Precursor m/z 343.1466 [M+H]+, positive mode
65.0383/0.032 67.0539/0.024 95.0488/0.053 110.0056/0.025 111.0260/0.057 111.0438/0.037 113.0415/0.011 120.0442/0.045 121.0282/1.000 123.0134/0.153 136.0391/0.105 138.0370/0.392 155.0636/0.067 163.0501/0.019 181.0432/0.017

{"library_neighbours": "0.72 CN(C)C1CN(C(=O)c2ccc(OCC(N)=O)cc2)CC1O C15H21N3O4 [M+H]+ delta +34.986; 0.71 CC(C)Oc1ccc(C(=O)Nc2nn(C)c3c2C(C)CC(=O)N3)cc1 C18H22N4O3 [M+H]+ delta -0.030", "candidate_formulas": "C11H26N4O4S2 (-0.7 ppm), C11H18N8O5 (-2.0 ppm), C19H22N2O2S (-2.6 ppm); 33 CHNOPSFCl formulas within 5 ppm", "formula": "C19H22N2O2S", "precursor_ion": "C19H23N2O2S+", "rdbe": "10", "smiles": "CCc1ccc(C=NNC(=O)c2ccc(OC3CCCC3)cc2)s1", "instrument": "Orbitrap ID-X", "collision_energy": "60% (normalized)"}
